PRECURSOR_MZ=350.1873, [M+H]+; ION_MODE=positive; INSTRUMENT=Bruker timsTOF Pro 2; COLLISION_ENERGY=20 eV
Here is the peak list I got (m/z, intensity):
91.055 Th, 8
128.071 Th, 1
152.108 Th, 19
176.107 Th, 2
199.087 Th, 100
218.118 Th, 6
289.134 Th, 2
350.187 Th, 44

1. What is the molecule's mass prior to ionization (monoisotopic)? 349.1790
2. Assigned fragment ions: 199.087 C12H11N2O+, 152.108 C9H14NO+, 91.055 C7H7+
3. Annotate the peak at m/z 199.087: C12H11N2O+
4. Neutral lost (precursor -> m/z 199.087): C9H13NO
5. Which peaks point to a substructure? 91.055 = benzyl/tropylium
6. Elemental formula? C21H23N3O2
7. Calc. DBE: 12
8. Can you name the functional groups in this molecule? amide; tertiary amine; nitrile; benzene ring; morpholine
9. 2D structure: N#CCc1ccc(NC(=O)CC2CN(Cc3ccccc3)CCO2)cc1
